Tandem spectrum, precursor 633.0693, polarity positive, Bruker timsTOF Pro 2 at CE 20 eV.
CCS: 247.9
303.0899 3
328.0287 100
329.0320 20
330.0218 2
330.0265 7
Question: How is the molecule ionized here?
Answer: [2M+Na]+
Question: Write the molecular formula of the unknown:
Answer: C11H15NO5S2
Question: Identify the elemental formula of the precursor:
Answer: C22H30N2NaO10S4+
Question: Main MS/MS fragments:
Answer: 328.0287 C11H15NNaO5S2+
